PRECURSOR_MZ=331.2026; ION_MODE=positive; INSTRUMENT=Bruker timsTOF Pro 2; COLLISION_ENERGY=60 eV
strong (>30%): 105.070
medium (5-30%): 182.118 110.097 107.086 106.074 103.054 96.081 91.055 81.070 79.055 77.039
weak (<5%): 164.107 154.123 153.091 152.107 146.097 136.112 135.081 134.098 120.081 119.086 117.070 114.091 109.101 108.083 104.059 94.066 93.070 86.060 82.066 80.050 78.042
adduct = [M+H]+
formula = C19H26N2O3
smiles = C1CN(C(=O)Cc2ccc(C)cc2)CCC1C1OCCC1C(N)=O
